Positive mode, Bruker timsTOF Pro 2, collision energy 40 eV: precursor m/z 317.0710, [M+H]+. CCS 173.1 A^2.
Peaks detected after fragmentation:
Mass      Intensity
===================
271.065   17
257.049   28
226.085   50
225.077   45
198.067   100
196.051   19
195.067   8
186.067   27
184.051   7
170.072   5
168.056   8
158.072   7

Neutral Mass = 316.0630
Precursor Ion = C14H13N4O3S+
Neutral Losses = C2H4O2 (acetic acid) to 257.049
Formula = C14H12N4O3S
Rdbe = 11
Groups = carboxylic acid, thioether, benzene ring, pyrazole, pyrimidine
Smiles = O=C(O)CSCc1nc2c(cnn2-c2ccccc2)c(=O)[nH]1
